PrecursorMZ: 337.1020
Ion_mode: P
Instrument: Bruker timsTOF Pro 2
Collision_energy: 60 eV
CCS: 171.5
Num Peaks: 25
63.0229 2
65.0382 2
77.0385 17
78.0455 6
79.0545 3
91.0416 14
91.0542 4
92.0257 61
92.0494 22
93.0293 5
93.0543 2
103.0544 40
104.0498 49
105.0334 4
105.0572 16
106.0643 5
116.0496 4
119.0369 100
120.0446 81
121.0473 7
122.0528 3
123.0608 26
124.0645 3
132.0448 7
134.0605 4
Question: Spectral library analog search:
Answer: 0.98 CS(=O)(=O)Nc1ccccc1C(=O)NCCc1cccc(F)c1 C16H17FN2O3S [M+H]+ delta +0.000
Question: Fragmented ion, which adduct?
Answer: [M+H]+
Question: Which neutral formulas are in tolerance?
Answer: C14H11F3N6O (+0.2 ppm), C16H17FN2O3S (+1.0 ppm), C11H13ClN10O (-4.5 ppm); 93 CHNOPSFCl formulas within 10 ppm
Question: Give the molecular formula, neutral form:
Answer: C16H17FN2O3S
Question: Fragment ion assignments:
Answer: 123.0608 C8H8F+; 120.0446 C7H6NO+; 119.0369 C7H5NO+; 104.0498 C7H6N+; 103.0544 C8H7+
Question: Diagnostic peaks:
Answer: 91.0542 = benzyl/tropylium, 77.0385 = phenyl
Question: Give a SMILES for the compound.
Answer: CS(=O)(=O)Nc1ccccc1C(=O)NCCc1ccccc1F
